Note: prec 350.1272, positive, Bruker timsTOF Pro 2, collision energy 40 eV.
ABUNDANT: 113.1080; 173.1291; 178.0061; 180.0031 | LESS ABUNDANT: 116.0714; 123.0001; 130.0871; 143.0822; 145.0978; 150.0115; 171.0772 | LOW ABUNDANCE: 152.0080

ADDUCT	[M+H]+
FORMULA	C17H20ClN3O3
SMILES	COC(=O)CN1CCCN(C(=O)c2cc3ccc(Cl)cc3[nH]2)CC1
